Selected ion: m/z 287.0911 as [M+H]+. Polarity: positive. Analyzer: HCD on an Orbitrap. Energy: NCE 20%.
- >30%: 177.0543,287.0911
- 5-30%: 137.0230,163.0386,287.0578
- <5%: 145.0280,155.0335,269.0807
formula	C16H14O5
smiles	COc1cc(C=CC(=O)c2ccc(O)cc2O)ccc1O
name	Homobutein
